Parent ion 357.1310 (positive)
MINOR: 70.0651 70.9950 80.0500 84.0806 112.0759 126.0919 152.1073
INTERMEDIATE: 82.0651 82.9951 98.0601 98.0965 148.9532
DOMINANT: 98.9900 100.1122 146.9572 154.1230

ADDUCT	[M+H]+
FORMULA	C16H24N2O3S2
FRAGMENTS	154.1230 C9H16NO+; 146.9572 C4H3O2S2+; 100.1122 C6H14N+
SMILES	O=C(C1CCN(S(=O)(=O)c2cccs2)CC1)N1CCCCCC1
INSTRUMENT	Bruker timsTOF Pro 2
COLLISION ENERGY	60 eV
CCS	179.7
